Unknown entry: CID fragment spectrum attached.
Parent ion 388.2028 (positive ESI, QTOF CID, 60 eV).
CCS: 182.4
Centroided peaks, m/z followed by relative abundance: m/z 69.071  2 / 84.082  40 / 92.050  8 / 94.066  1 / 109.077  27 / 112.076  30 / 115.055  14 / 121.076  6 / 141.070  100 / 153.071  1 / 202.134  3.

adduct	[M+H]+
formula	C24H25N3O2
smiles	Cc1cccc(NC(=O)C2CCCN(C(=O)Cc3cccc4ccccc34)C2)n1
